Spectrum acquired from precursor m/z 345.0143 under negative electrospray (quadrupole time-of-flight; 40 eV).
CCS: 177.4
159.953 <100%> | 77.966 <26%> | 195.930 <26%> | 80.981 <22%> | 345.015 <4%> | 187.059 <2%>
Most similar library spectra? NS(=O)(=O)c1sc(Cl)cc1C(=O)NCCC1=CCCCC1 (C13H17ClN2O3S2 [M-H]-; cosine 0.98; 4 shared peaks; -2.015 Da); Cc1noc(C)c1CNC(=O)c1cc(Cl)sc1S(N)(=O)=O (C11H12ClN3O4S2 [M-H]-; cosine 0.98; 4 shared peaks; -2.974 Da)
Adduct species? [M-H]-
Suggest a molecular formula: C13H15ClN2O3S2
Interpreted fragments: 195.930 C4H3ClNO2S2-, 159.953 C4H2NO2S2-, 80.981 C4HS-, 77.966 NO2S-
Which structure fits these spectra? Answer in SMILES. NS(=O)(=O)c1sc(Cl)cc1C(=O)NC1C2C3CCC(C3)C12
Molecule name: 5-chloro-2-sulfamoyl-N-{tricyclo[3.2.1.0,2,4]octan-3-yl}thiophene-3-carboxamide
